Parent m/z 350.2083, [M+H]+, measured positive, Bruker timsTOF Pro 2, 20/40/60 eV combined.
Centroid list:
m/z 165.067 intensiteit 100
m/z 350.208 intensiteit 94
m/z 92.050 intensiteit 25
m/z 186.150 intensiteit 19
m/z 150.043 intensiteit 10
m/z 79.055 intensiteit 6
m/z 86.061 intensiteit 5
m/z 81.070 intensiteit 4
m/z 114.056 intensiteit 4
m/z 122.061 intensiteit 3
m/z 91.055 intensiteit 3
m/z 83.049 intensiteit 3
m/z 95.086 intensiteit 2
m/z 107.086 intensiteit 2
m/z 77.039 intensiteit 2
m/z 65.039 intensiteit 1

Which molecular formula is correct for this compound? C18H27N3O4. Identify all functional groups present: methoxy, urea, pyridine, morpholine. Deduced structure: COc1ccc(C)nc1NC(=O)N1CCOCC1CC1CCOCC1.
